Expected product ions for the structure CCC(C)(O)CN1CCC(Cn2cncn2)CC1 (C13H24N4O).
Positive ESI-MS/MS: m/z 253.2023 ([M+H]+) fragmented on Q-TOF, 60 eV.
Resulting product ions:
strong (>30%): 79.0553 [C6H7+] 94.0657 [C6H8N+] 122.0970 [C8H12N+] 136.1128 [C9H14N+]
medium (5-30%): 77.0400 [C6H5+] 80.0504 [C5H6N+] 81.0705 [C6H9+] 96.0807 [C6H10N+] 98.0971 [C6H12N+] 107.0737 [C7H9N+] 108.0813 [C7H10N+] 124.1124 [C8H14N+]
